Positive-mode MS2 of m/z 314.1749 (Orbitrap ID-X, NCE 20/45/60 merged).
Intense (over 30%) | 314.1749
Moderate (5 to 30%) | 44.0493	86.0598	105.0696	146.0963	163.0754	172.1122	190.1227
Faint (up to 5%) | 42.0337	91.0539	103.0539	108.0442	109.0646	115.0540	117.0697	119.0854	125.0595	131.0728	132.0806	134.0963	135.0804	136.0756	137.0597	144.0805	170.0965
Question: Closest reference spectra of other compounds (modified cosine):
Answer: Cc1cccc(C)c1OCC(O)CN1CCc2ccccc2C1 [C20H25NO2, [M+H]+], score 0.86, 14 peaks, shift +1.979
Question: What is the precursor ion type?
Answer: [M+H]+
Question: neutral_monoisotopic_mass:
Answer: 313.1678
Question: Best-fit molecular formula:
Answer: C19H23NO3
Question: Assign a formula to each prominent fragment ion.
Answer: 190.1227 C12H16NO+, 172.1122 C12H14N+, 146.0963 C10H12N+, 86.0598 C4H8NO+, 44.0493 C2H6N+
Question: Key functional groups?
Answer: alcohol, methoxy, tertiary amine, benzene ring
Question: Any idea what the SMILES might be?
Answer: c1ccc2c(c1)CCN(CC(O)COc1cccc(OC)c1)C2
